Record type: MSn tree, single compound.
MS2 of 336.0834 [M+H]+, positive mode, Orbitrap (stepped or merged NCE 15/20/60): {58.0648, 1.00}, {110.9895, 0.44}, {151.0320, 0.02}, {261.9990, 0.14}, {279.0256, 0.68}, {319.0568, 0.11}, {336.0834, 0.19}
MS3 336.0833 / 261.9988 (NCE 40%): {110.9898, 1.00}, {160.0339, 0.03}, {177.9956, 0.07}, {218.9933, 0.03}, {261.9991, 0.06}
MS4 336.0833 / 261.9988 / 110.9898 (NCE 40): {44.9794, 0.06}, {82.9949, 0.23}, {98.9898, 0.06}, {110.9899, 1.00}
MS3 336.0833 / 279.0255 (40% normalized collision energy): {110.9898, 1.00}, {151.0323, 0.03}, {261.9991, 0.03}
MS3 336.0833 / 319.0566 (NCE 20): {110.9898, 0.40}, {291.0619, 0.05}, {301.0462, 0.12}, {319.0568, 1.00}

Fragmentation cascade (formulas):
C15H18N3O2S2+, minus C3H10N2 gives C12H8NO2S2+, minus C7H5NOS gives C5H3OS+
C15H18N3O2S2+, minus C3H7N gives C12H11N2O2S2+
C15H18N3O2S2+, minus H3N gives C15H15N2O2S2+
1. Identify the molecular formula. C15H17N3O2S2
2. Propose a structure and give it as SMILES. CCN1CCc2c(sc(NC(=O)c3cccs3)c2C(N)=O)C1
